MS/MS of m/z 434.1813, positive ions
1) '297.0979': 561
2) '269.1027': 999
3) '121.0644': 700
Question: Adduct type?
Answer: [M+H]+
Question: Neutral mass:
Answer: 433.1750
Question: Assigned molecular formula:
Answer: C23H23N5O4
Question: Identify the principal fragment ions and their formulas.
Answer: 297.0979 C15H13N4O3+, 269.1027 C14H13N4O2+, 121.0644 C8H9O+
Question: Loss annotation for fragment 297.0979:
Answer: C8H11NO
Question: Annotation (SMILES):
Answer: CCOc1ccc(-c2cc3c(=O)n(CC(=O)NCc4cccc(OC)c4)ncn3n2)cc1
Question: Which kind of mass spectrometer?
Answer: Orbitrap ID-X
Question: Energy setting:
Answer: NCE 20%
